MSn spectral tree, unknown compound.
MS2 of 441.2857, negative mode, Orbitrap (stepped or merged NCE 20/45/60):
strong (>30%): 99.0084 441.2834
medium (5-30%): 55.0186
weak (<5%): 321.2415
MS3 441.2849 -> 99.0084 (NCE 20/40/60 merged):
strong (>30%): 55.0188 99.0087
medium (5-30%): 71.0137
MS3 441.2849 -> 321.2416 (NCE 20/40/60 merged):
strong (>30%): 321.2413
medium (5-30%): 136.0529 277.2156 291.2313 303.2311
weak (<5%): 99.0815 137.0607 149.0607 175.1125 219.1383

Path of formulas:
C24H41O7- -(C20H38O4)-> C4H3O3-
C24H41O7- -(C4H8O4)-> C20H33O3-
The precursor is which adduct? [M-H]-
MolecularFormula: C24H42O7
What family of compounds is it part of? Diterpenoids
Compound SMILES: CC(CCOC(=O)CCC(=O)O)CCC1(C)C(C)CCC2(C)C1CC(O)C(O)C2(C)O
